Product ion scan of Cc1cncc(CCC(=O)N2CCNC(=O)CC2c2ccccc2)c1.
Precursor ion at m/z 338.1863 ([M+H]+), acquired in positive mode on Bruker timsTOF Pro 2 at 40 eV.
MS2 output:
# SHORT (up to 5%)
77.0384; 132.0809; 147.0924; 338.1860
# MEDIUM (5 to 30%)
86.0599; 87.0554; 106.0655; 174.0920; 208.1449; 234.1246
# TALL (over 30%)
103.0545; 120.0812; 131.0497; 148.0764; 191.1186
